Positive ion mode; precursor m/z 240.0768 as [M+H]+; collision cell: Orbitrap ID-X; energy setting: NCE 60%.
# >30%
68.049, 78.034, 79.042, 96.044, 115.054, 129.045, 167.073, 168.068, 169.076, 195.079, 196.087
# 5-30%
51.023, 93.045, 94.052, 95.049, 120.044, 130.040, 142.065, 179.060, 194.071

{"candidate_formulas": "C13H9N3O2 (+0.2 ppm), C5H11ClFN7O (-1.0 ppm), C8H10ClN7 (+3.8 ppm), C10H10FN3O3 (-4.6 ppm); 7 CHNOPSFCl formulas within 5 ppm", "formula": "C13H9N3O2", "smiles": "O=C(O)c1ncccc1-n1ncc2ccccc21"}
